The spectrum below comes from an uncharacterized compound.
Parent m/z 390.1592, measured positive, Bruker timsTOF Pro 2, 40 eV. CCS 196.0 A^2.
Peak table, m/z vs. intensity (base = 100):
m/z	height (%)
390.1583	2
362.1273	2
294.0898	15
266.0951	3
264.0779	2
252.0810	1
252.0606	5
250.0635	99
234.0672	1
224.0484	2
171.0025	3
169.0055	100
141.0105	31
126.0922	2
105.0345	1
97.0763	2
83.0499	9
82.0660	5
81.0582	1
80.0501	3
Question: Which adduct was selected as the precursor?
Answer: [M+H]+
Question: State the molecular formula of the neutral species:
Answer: C20H24ClN3O3
Question: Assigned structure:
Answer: O=C(O)c1ccc(CN2CCC(Cc3nc(C4CCC4)no3)CC2)cc1Cl
